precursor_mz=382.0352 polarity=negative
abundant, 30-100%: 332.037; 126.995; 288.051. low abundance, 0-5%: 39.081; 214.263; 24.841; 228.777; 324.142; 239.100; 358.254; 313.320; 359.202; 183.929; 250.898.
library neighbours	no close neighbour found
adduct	[M-H]-
candidate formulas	C12H7F2N7O6 (-0.3 ppm), C10H16Cl2N7O3P (-1.2 ppm), C15H14FN3O4S2 (+3.9 ppm), C14H16ClF2NO5S (+5.0 ppm); 175 CHNOPSFCl formulas within 10 ppm
formula	C14H16ClF2NO5S
fragments	332.037 C13H15ClNO5S-, 288.051 C12H12F2NO3S-, 126.995 C6H4ClO-
groups	carboxylic acid; sulfonamide; benzene ring; piperidine; aryl chloride
smiles	O=C(O)CC1CCCN(S(=O)(=O)c2cc(Cl)ccc2OC(F)F)C1
instrument	Bruker timsTOF Pro 2
collision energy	20/40/60 eV combined
ccs	179.6
